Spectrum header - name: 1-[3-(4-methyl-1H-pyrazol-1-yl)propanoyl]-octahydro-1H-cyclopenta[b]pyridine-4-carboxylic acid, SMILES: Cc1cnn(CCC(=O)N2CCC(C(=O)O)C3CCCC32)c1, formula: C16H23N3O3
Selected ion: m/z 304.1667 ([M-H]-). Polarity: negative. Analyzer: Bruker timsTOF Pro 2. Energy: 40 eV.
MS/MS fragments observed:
81.0458	1.00 C4H5N2-
168.1041	0.99 C9H14NO2-
222.1102	0.13
232.1479	0.05
